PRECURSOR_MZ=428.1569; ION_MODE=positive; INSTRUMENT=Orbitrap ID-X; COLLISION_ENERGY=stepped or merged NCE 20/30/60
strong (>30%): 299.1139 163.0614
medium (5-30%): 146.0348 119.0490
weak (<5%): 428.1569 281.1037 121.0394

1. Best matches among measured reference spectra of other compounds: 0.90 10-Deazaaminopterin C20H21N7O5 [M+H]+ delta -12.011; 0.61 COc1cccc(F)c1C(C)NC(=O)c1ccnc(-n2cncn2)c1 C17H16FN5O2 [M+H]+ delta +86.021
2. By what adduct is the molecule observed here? [M+H]+
3. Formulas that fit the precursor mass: C20H21N5O6 (+1.0 ppm), C12H25N7O8S (+2.6 ppm), C10H19F6N9O3 (-4.4 ppm); 93 CHNOPSFCl formulas within 5 ppm
4. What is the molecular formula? C20H21N5O6
5. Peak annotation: 163.0614 C7H7N4O+; 146.0348 C7H4N3O+; 121.0394 C6H5N2O+; 119.0490 C8H7O+
6. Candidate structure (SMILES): N1=C(N)NC2=NC=C(CCc3ccc(C(=O)NC(CCC(=O)O)C(=O)O)cc3)C2C1=O
7. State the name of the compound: Pemetrexed (disodium hemipenta
